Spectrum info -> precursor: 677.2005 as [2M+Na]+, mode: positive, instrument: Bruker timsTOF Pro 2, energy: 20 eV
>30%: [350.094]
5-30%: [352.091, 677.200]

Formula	C14H18FN3O3S
